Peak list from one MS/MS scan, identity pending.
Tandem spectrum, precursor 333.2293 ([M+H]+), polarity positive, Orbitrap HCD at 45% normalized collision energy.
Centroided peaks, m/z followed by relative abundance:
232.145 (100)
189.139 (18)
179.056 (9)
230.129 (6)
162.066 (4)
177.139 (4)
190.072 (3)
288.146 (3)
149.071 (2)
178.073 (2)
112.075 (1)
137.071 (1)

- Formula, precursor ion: C18H29N4O2+
- Assign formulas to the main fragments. 232.145 C13H18N3O+; 230.129 C13H16N3O+; 189.139 C12H17N2+; 177.139 C11H17N2+; 162.066 C8H8N3O+
- How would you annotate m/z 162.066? C8H8N3O+
- Interpret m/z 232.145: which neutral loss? C5H11NO
- State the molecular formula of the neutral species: C18H28N4O2
- RDBE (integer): 7
- Detected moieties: alcohol, aniline nitrogen, urea, pyridine, piperidine
- Any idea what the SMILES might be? CC1CCN(c2ccc(CNC(=O)N3CCC(O)CC3)cn2)CC1
